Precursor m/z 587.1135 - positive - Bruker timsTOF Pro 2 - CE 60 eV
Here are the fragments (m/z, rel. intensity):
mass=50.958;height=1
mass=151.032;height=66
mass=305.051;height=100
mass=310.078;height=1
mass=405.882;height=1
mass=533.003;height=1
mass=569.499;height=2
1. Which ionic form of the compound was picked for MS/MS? [2M+Na]+
2. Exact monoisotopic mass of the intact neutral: 282.0609
3. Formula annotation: C11H14N4OS2
4. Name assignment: 1,3-bis[(2-methyl-1,3-thiazol-4-yl)methyl]urea
5. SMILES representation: Cc1nc(CNC(=O)NCc2csc(C)n2)cs1
